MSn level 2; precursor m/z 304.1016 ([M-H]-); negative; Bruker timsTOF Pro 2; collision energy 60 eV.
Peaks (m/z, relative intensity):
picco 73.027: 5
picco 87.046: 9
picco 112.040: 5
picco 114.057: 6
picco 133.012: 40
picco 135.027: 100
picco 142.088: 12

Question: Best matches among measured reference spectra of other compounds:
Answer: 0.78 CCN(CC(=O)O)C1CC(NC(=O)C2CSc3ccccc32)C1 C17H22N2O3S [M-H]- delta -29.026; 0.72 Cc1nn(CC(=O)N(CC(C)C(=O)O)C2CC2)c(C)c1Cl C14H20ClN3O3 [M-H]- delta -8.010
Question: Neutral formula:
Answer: C16H19NO3S
Question: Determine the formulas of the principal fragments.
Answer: 142.088 C7H12NO2-, 135.027 C8H7S-, 133.012 C8H5S-
Question: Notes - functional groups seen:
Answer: carboxylic acid; amide; thioether; benzene ring
Question: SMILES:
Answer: CC(CN(C(=O)C1CSc2ccccc21)C1CC1)C(=O)O
Question: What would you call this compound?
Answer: 3-[N-cyclopropyl-1-(2,3-dihydro-1-benzothiophen-3-yl)formamido]-2-methylpropanoic acid
